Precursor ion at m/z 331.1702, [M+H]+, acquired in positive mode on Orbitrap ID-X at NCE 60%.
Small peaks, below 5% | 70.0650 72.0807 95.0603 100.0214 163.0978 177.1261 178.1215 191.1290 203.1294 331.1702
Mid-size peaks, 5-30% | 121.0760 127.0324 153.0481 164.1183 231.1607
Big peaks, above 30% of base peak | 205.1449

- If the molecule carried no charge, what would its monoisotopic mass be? 330.1627
- The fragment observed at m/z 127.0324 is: C5H7N2S+
- Loss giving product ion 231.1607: C3H4N2S
- What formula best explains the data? C16H22N6S
- Compound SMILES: C1CN(c2nccs2)CCN1c1cc(N2CCCC2)nc(C)n1
